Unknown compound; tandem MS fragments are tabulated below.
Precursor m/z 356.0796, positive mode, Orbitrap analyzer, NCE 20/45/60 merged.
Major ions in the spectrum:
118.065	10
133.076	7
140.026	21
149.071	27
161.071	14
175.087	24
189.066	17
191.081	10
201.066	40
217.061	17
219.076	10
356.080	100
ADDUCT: [M+H]+
PRECURSOR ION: C18H15ClN3O3+
FORMULA: C18H14ClN3O3
RDBE: 13
SMILES: c1ccc(Cl)cc1N1CC(=O)Nc2c(oc3nc(C)cc(C)c23)C1=O
